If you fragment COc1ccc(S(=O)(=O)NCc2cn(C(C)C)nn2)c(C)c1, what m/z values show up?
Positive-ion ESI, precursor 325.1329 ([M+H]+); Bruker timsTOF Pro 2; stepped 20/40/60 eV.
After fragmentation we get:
77.039|35 79.055|13 80.050|31 81.058|31 91.055|52 94.066|16 96.081|100 114.092|44 121.065|99 136.076|10 137.060|25 169.032|16 184.043|15 185.027|42 202.054|21 325.133|66
Ion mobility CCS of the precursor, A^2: 177.6
